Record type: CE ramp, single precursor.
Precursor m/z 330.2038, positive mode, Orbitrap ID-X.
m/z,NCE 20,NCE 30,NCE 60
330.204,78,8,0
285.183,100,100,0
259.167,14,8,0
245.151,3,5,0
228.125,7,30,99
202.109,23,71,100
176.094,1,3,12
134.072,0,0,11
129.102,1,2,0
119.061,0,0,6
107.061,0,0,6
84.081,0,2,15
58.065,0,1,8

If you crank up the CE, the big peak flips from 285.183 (C15H21N6+) to 202.109 (C10H12N5+).
{"adduct": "[M+H]+", "fragments": "285.183 C15H21N6+, 259.167 C13H19N6+, 228.125 C12H14N5+, 202.109 C10H12N5+, 176.094 C8H10N5+, 134.072 C7H8N3+, 84.081 C5H10N+", "formula": "C16H23N7O", "smiles": "c1c(C)nc(N2CCN(C(C)(C)C(N)=O)CC2)nc1-n1cccn1"}
